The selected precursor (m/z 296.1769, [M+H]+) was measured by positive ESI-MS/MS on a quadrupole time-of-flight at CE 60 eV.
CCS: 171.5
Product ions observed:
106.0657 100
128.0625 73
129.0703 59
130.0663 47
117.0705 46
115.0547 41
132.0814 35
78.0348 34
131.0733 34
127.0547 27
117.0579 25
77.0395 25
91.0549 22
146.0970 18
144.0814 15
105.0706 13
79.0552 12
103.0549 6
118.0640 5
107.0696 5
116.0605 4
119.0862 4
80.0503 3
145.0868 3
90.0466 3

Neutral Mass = 295.1685
Precursor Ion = C18H22N3O+
Diagnostic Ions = 77.0395 = phenyl
Formula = C18H21N3O
Rdbe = 10
Name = 3-ethyl-N-[(1,2,3,4-tetrahydroisoquinolin-1-yl)methyl]pyridine-2-carboxamide
Smiles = c1cccc2c1CCNC2CNC(=O)c1ncccc1CC
